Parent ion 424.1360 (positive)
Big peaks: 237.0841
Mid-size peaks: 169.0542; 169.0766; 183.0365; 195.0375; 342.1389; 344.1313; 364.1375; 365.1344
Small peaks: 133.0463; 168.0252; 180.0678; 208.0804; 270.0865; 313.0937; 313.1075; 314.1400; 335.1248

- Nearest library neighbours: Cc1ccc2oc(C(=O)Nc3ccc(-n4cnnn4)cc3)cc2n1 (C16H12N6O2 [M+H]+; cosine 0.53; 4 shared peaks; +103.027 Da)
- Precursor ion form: [M+Na]+
- Identify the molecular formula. C20H18F3N5O
- formula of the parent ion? C20H18F3N5NaO+
- Functional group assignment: amide, aniline nitrogen, benzene ring, pyrrolidine, trifluoromethyl
- SMILES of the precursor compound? O=C(Nc1cc(C(F)(F)F)ccc1N1CCCC1)c1ncn(-c2ccccc2)n1
- Which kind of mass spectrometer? Bruker timsTOF Pro 2
- Collision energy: 60 eV
- CCS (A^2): 208.1
